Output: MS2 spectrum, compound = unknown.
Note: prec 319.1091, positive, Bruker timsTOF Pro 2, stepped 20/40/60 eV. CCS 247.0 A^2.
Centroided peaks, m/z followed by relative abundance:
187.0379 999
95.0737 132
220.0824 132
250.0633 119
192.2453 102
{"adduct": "[M+H]+", "precursor_ion": "C16H16FN2O4+", "formula": "C16H15FN2O4", "rdbe": "10", "smiles": "N1(C(=O)c2ccc(Oc3ccccc3)o2)CC(F)CC1C(N)=O"}
